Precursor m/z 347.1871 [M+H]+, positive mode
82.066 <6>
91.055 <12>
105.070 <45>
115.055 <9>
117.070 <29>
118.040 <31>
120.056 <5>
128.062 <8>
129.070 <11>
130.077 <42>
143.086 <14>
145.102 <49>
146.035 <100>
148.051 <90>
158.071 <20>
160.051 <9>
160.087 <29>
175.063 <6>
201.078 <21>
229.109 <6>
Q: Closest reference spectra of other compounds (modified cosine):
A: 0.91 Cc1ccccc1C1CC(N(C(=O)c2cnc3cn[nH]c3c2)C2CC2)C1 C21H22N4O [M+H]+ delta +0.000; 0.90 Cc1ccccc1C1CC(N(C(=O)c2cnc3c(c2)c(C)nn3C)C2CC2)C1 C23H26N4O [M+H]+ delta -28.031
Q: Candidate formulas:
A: C21H22N4O (+1.3 ppm), C10H22N10O4 (-7.9 ppm), C18H32ClO2P (-8.7 ppm); 44 CHNOPSFCl formulas within 10 ppm
Q: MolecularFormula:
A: C21H22N4O
Q: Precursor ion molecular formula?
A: C21H23N4O+
Q: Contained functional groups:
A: amide; benzene ring; pyridine; pyrazole
Q: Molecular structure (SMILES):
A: n1cc(C(=O)N(C2CC2)C2CC(c3ccccc3C)C2)cc2cn[nH]c12
Q: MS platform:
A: Bruker timsTOF Pro 2
Q: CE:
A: 40 eV
Q: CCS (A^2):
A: 191.4
